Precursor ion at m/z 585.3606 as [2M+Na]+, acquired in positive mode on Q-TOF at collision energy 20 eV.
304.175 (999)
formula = C13H23N5O2
fragments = 304.175 C13H23N5NaO2+
rdbe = 5
groups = secondary amine, urea, piperidine
smiles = Cc1noc(CNC(=O)N2CCC(NC(C)C)CC2)n1
